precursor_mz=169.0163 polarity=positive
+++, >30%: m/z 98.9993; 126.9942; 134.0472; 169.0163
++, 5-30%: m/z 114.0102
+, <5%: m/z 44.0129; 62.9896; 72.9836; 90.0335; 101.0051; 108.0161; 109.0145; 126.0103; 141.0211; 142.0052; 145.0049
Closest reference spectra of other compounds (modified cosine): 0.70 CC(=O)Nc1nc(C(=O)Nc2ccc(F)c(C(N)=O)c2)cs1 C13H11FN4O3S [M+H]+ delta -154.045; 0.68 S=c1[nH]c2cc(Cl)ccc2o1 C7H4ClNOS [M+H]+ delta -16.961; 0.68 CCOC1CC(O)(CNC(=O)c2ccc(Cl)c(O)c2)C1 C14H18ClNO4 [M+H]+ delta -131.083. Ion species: [M+H]+. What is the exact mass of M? 168.0090. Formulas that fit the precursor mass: C7H5ClN2O (-0.1 ppm), C4H8O5S (-1.3 ppm), C5HFN4O2 (+4.0 ppm); 4 CHNOPSFCl formulas within 5 ppm. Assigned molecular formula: C7H5ClN2O. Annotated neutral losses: Cl (a chlorine radical) to 134.0472. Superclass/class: Organoheterocyclic compounds / Benzoxazoles. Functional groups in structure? benzene ring, aryl chloride. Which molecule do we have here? Zoxazolamine. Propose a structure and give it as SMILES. Nc1nc2cc(Cl)ccc2o1. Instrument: Orbitrap ID-X. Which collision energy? NCE 45.
